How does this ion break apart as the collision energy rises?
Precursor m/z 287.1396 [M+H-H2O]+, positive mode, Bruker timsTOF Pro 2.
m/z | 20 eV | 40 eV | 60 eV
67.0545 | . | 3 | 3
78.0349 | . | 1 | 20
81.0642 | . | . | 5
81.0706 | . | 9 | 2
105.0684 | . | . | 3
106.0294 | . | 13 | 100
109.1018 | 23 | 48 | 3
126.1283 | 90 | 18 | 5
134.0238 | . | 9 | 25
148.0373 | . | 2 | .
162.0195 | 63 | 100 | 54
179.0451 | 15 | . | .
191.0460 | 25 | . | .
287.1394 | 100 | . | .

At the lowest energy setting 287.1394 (C16H19N2O3+) is the base peak; at the highest, 106.0294 (C6H4NO+) is.
Q: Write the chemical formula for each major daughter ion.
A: 191.0460 C9H7N2O3+; 179.0451 C8H7N2O3+; 162.0195 C8H4NO3+; 134.0238 C7H4NO2+; 126.1283 C8H16N+; 109.1018 C8H13+; 106.0294 C6H4NO+
Q: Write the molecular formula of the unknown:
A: C16H20N2O4
Q: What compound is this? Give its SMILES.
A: CC1CCC(O)(CNC(=O)c2cccc3oc(=O)[nH]c23)CC1
Q: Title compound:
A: N-[(1-hydroxy-4-methylcyclohexyl)methyl]-2-oxo-2,3-dihydro-1,3-benzoxazole-4-carboxamide
